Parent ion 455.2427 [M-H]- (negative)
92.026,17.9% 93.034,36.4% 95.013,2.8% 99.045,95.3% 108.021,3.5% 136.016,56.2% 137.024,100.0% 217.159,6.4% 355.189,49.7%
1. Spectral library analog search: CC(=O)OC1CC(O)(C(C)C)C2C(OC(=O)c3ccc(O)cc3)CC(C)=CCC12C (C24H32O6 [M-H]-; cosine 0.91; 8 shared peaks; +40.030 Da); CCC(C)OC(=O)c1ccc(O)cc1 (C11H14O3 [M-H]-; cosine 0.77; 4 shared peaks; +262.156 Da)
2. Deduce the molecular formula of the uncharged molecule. C27H36O6
3. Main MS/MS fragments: 137.024 C7H5O3-; 136.016 C7H4O3-; 99.045 C5H7O2-
4. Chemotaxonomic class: Lipids and lipid-like molecules > Prenol lipids > Sesquiterpenoids
5. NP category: Terpenoids; Sesquiterpenoids
6. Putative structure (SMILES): CC=C(C)C(=O)OC1C=C(C)CC(OC(=O)c2ccc(O)cc2)C2C1(C)CCC2(O)C(C)C
7. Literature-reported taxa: Ferula communis, Ferula vesceritensis
8. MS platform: Orbitrap ID-X
9. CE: 45% (normalized)
